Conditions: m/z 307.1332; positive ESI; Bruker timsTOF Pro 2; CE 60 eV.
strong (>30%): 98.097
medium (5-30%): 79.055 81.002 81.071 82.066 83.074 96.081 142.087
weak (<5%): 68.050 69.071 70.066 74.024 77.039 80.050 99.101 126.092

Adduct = [M+H]+
Formula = C12H22N2O5S
Groups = carboxylic acid; urea; piperidine
Smiles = CC1CCN(C(=O)NCC(C)S(C)(=O)=O)CC1C(=O)O
